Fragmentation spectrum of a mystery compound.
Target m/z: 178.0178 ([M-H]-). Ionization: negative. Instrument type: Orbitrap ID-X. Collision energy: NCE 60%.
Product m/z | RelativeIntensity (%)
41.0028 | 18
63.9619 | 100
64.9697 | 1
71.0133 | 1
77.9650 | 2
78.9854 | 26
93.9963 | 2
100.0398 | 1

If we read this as [M-H]-, the neutral should be 178.0178 + 1.0073 = 179.0251 Da.
Neutral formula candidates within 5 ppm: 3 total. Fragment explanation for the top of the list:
C8H6ClN3 +0.3 ppm, 0%
C5H9NO4S -0.9 ppm, 100%
C6H2FN5O +4.1 ppm, 12%
m/z 63.9619: O2S- (C5H9NO4S); unassigned (C6H2FN5O).
Top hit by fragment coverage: C5H9NO4S [-0.9 ppm, RDBE 2]
Main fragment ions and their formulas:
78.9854 CH3O2S-, loss of C4H5NO2
63.9619 O2S-, loss of C5H8NO2
41.0028 C2HO-, loss of C3H7NO3S
Putative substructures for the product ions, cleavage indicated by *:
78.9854 *S(C)(=O)=O
Best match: CS(=O)(=O)N1CC(C(=O)O)C1 [C5H9NO4S]
